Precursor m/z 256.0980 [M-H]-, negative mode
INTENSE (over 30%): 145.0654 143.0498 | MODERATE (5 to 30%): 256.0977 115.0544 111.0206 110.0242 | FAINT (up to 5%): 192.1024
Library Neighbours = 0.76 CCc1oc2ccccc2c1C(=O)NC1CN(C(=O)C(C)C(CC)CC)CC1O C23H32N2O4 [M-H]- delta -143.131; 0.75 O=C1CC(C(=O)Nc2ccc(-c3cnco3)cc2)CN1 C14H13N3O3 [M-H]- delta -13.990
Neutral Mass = 257.1052
Candidate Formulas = C15H15NO3 (+0.3 ppm), C13H17F2NS (+1.2 ppm), C10H16ClN5O (+3.7 ppm), C13H12FN5 (-9.3 ppm); 22 CHNOPSFCl formulas within 10 ppm
Formula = C15H15NO3
Fragments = 145.0654 C10H9O-, 143.0498 C10H7O-, 110.0242 C5H4NO2-
Smiles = O=C(NC1CCCc2c(O)cccc21)c1ccoc1
Instrument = Bruker timsTOF Pro 2
Collision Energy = 20/40/60 eV combined
Ccs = 178.9
